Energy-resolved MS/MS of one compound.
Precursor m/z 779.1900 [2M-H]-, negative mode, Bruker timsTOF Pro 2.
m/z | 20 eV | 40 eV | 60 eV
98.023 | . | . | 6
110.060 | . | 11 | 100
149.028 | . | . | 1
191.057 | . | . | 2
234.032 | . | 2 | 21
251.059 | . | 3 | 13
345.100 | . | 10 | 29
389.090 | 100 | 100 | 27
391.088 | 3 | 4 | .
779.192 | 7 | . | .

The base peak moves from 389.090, C19H18ClN2O5-, at the lowest energy to 110.060, C6H8NO-, at the highest.
- Major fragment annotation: 389.090 C19H18ClN2O5-, 345.100 C18H18ClN2O3-, 251.059 C12H12ClN2O2-, 234.032 C12H9ClNO2-, 110.060 C6H8NO-
- Top-ranked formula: C19H19ClN2O5
- SMILES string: Cc1oc(CNC(=O)C2CC(=O)N(C)C2c2cccc(Cl)c2)cc1C(=O)O
